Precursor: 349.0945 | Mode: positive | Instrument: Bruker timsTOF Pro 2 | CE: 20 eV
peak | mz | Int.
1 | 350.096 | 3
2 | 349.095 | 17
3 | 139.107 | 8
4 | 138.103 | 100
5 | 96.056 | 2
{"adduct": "[M+H]+", "formula": "C13H15F3N4O2S", "precursor_ion": "C13H16F3N4O2S+", "fragments": "138.103 C7H12N3+", "name": "3,4,5-trifluoro-N-[2-methyl-1-(5-methyl-4H-1,2,4-triazol-3-yl)propyl]benzene-1-sulfonamide", "smiles": "Cc1nnc(C(NS(=O)(=O)c2cc(F)c(F)c(F)c2)C(C)C)[nH]1"}
